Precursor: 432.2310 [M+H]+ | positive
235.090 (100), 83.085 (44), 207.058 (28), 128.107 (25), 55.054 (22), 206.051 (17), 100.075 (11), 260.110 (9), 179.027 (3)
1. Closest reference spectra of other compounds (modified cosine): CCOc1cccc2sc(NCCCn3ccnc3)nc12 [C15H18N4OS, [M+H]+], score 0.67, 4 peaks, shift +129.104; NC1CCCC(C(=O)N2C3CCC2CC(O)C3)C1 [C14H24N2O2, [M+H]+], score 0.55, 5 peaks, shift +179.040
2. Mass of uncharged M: 431.2243
3. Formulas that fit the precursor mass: C23H33N3O3S (-1.3 ppm), C23H31ClFN5 (-3.4 ppm), C16H38N3O6PS (+4.2 ppm); 52 CHNOPSFCl formulas within 5 ppm
4. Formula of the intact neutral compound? C23H33N3O3S
5. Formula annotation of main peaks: 235.090 C12H15N2OS+; 207.058 C10H11N2OS+; 206.051 C10H10N2OS+; 128.107 C7H14NO+; 100.075 C5H10NO+; 83.085 C6H11+; 55.054 C4H7+
6. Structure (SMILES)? c12nc(N(CCCN3CCOCC3)C(=O)C3CCCCC3)sc1cccc2OCC
7. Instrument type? Orbitrap ID-X
8. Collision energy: 60% (normalized)
